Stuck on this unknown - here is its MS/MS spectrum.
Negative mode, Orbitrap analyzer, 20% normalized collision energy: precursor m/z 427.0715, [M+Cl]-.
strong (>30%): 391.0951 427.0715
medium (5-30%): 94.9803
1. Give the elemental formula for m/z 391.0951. C16H18F3N2O4S-
2. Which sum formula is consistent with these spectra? C16H19F3N2O4S
3. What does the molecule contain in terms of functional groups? amide; sulfone; pyridine; trifluoromethyl
4. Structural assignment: O=C(NCc1ccc(OCC(F)(F)F)nc1)C1CC12CCS(=O)(=O)CC2
